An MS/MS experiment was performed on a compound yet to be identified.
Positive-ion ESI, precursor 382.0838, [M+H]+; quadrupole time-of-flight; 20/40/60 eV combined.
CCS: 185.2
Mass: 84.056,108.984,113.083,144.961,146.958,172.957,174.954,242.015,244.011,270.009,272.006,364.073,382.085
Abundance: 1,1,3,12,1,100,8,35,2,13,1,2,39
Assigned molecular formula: C16H17Cl2N5O2
Canonical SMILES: Cn1cnnc1CNC(=O)C1CCCN1C(=O)c1cc(Cl)ccc1Cl
